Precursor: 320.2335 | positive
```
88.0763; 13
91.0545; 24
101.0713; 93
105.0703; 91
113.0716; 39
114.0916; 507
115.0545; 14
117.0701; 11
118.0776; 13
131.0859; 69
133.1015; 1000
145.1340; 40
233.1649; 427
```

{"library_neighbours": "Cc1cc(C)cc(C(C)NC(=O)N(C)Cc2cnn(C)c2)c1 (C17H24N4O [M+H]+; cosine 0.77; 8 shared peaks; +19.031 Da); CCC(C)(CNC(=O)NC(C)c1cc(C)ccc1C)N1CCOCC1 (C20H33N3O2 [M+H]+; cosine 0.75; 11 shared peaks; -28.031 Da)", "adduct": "[M+H]+", "neutral_mass": "319.2260", "formula": "C18H29N3O2", "smiles": "Cc1cc(C)cc(CCNC(=O)N(C)CCN2CCOCC2)c1", "instrument": "Bruker timsTOF Pro 2", "collision_energy": "40 eV", "ccs": "177.3"}
